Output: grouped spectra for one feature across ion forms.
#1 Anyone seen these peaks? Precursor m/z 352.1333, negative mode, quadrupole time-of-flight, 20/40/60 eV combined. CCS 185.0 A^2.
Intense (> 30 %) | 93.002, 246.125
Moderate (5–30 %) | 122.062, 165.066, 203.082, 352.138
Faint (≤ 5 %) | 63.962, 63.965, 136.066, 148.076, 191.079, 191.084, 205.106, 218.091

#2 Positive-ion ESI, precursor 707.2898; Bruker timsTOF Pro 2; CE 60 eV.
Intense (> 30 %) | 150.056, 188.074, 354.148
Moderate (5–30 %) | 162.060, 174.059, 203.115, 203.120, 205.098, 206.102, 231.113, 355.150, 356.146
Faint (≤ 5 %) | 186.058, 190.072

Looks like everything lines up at 353.1406 from 352.1333 as [M-H]-; 353.1413 from 707.2898 as [2M+H]+ neutral.
- What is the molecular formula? C16H23N3O4S
- Annotate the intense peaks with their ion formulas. from the [2M+H]+ precursor, 354.148 C16H24N3O4S+, 231.113 C13H15N2O2+, 205.098 C11H13N2O2+, 188.074 C8H14NO2S+, 150.056 C8H8NO2+
- Top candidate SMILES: CCc1cc(C(=O)NC2C3CC2N(CCS(C)(=O)=O)C3)cc(=O)[nH]1
